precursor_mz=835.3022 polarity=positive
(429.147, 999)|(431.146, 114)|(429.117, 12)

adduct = [2M+Na]+
formula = C20H26N2O5S
instrument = Bruker timsTOF Pro 2
collision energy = 40 eV
ccs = 279.0
